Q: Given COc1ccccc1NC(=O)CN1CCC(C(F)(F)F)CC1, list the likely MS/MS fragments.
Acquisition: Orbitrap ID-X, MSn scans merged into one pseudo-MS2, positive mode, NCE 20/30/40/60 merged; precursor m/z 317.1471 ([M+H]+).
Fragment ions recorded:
30-100%: 166.084 [C7H11F3N+]
5-30%: 77.020 [C3H3F2+]; 97.045 [C6H6F+]; 317.147 [C15H20F3N2O2+]
0-5%: 44.049 [C2H6N+]; 103.035 [C5H5F2+]
